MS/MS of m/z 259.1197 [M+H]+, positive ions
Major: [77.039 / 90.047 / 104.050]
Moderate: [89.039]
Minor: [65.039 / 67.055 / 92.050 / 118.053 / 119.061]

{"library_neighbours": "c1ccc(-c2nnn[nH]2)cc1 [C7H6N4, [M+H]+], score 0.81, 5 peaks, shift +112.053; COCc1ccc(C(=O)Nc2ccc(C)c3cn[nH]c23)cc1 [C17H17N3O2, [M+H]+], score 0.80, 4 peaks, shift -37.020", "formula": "C13H14N4O2", "groups": "carboxylic acid; benzene ring", "smiles": "c1ccccc1-c1nnn(C2(C(=O)O)CCCC2)n1", "name": "1-(5-phenyl-2H-1,2,3,4-tetrazol-2-yl)cyclopentane-1-carboxylic acid", "instrument": "Bruker timsTOF Pro 2", "collision_energy": "60 eV", "ccs": "160.3"}
